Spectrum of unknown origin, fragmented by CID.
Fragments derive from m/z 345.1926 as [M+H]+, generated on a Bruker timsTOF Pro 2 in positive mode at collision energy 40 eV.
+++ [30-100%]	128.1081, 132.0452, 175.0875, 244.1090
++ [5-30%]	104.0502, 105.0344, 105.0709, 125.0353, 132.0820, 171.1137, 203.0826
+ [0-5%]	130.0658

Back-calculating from [M+H]+, 345.1926 - 1.0073 yields a neutral mass of 344.1853 Da.
Accurate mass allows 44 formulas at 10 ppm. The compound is C18H24N4O3 (+1.4 ppm, 9 rings plus double bonds).
Main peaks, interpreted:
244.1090 C13H14N3O2+, loss of C5H11NO
203.0826 C11H11N2O2+, loss of C7H14N2O
175.0875 C10H11N2O+, loss of C8H14N2O2
171.1137 C8H15N2O2+, loss of C10H10N2O
132.0820 C9H10N+, loss of C9H15N3O3
128.1081 C7H14NO+, loss of C11H11N3O2
125.0353 C5H5N2O2+, loss of C13H20N2O
Substructure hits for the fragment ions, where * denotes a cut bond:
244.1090 *CCNC(=O)Nc1c(C)noc1-c1ccccc1
203.0826 *C(=O)Nc1c(C)noc1-c1ccccc1
175.0875 *Nc1c(C)noc1-c1ccccc1
171.1137 *C(=O)NCCN1CCOC(C)C1
Spectrum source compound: C1CN(CCNC(=O)Nc2c(C)noc2-c2ccccc2)CC(C)O1, C18H24N4O3.
